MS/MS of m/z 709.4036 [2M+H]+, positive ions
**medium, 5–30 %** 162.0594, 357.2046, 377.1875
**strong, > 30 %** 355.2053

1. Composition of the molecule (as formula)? C18H30N2O3S
2. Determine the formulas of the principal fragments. 162.0594 C6H12NO2S+
3. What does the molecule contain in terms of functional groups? amide; sulfone; tertiary amine
4. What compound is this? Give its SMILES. CN(CC(=O)NCC12CC3CC(CC(C3)C1)C2)C1CCS(=O)(=O)C1
5. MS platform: Bruker timsTOF Pro 2
6. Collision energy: stepped 20/40/60 eV
7. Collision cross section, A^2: 266.2
